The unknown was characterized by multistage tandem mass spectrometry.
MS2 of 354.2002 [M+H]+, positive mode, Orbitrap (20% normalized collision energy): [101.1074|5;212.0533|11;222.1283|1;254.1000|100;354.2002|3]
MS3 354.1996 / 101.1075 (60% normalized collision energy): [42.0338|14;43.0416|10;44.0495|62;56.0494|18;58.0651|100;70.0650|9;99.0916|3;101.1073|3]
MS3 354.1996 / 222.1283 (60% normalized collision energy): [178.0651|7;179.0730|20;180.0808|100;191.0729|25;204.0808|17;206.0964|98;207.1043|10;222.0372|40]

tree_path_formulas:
C21H28N3S+, minus C16H15NS gives C5H13N2+
C21H28N3S+, minus C5H12N2S gives C16H16N+
Empirical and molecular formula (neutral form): C21H27N3S. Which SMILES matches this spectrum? CC(C)c1ccc2c(c1)C(N1CCN(C)CC1)Cc1cccnc1S2.
